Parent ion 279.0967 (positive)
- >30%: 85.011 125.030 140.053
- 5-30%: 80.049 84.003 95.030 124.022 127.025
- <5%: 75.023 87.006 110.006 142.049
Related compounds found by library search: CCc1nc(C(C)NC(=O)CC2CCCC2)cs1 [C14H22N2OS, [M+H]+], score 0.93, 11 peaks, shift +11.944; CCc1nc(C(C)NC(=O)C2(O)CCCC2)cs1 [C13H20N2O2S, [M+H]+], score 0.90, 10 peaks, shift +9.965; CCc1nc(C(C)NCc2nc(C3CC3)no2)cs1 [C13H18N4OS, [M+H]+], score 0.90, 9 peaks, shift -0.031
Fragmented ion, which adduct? [M+H]+
Candidate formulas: C10H18ClF3O3 (-0.8 ppm), C14H15FN2OS (+1.8 ppm), C17H14N2S (+5.9 ppm), C8H18Cl2F2N4 (+6.3 ppm), C8H15ClF4N4 (-9.8 ppm); 34 CHNOPSFCl formulas within 10 ppm
Give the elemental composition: C14H15FN2OS
SMILES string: CCc1nc(C(C)NC(=O)c2cccc(F)c2)cs1
Instrument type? Bruker timsTOF Pro 2
Collision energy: 60 eV
CCS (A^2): 163.2
